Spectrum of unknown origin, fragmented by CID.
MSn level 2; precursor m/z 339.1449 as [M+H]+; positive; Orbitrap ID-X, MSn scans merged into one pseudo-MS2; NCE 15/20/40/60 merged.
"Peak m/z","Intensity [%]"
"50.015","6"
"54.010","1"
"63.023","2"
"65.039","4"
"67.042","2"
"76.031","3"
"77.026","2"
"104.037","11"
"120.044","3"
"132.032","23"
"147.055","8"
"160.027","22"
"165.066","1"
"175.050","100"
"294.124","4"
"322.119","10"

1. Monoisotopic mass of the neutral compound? 338.1379
2. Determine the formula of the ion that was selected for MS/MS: C18H19N4O3+
3. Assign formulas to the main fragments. 175.050 C9H7N2O2+; 160.027 C8H4N2O2+; 132.032 C7H4N2O+
4. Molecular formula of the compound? C18H18N4O3
5. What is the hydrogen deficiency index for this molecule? 12
6. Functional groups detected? amide, methoxy, benzene ring, pyridine, pyrazole
7. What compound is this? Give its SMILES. O=C(NC(Cc1ccccc1)C(N)=O)c1cnn2ccc(OC)cc12
